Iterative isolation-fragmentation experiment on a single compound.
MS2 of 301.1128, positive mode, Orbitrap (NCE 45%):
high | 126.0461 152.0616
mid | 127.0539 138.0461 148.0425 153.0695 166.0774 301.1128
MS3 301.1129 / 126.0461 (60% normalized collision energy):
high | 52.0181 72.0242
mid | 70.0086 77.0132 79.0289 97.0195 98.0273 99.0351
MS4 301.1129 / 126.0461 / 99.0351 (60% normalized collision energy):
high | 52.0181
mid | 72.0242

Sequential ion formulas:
C12H18FN4O2S+, minus C7H13NO2S gives C5H5FN3+, minus CHN gives C4H4FN2+
How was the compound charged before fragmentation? [M+H]+
Molecular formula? C12H17FN4O2S
Which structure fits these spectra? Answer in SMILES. CN(CC1CN(c2ncncc2F)C1)S(=O)(=O)C1CC1
